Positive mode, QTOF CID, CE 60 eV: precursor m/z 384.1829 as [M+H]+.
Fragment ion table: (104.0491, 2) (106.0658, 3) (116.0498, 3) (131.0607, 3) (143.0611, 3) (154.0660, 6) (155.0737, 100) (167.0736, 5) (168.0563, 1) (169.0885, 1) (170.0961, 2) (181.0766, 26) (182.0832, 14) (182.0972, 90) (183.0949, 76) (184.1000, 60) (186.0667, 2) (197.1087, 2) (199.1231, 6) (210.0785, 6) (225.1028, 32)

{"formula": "C23H21N5O", "smiles": "c1(NC(=O)NC(C)c2ccc(-c3ccncc3)cc2)cnn(-c2ccccc2)c1"}
